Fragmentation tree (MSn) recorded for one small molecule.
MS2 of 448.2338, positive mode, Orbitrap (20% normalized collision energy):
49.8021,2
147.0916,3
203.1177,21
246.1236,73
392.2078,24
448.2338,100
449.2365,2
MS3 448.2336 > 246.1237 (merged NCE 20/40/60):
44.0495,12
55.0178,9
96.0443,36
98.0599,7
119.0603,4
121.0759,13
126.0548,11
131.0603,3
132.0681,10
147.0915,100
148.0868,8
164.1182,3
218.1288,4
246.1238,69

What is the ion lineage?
C25H30N5O3+ -(C12H14N2O)-> C13H16N3O2+
Question: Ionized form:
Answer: [M+H]+
Question: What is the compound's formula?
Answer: C25H29N5O3
Question: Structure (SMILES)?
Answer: CCC(=O)N1CCc2cc(N3CC(C(=O)N4CCN(c5ccccn5)CC4)CC3=O)ccc21
Question: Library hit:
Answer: 1-(1-PROPANOYL-2,3-DIHYDRO-1H-INDOL-5-YL)-4-[4-(PYRIDIN-2-YL)PIPERAZINE-1-CARBONYL]PYRROLIDIN-2-ONE
